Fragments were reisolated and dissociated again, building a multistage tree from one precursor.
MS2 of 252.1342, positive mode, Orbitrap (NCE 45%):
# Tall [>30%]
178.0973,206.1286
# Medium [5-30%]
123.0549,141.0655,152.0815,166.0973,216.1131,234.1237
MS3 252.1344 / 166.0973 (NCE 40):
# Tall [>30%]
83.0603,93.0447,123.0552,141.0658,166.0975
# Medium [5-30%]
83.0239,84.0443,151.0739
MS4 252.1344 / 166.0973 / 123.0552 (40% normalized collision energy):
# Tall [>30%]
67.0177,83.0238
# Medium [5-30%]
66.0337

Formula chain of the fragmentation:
C12H18N3O3+, minus C4H6O2 gives C8H12N3O+, minus C2H5N gives C6H7N2O+
1. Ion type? [M+H]+
2. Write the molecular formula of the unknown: C12H17N3O3
3. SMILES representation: COc1cc(C)nc(N2CCCC(C(=O)O)C2)n1
